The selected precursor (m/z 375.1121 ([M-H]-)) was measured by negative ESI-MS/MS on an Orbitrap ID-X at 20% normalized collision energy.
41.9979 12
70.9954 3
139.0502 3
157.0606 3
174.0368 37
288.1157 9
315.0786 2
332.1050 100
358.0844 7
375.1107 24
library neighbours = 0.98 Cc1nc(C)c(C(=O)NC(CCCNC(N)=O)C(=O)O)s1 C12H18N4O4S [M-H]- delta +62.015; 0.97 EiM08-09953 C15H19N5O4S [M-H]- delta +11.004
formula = C17H20N4O4S
fragments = 358.0844 C17H16N3O4S-; 332.1050 C16H18N3O3S-; 288.1157 C15H18N3OS-; 174.0368 C10H8NS-; 157.0606 C6H9N2O3-; 41.9979 CNO-
neutral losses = H3N (ammonia) to 358.0844, CHNO (isocyanic acid) to 332.1050
smiles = C(CCC(NC(=O)c1sc(-c2ccccc2)nc1C)C(=O)O)NC(N)=O
name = EiM08-03954
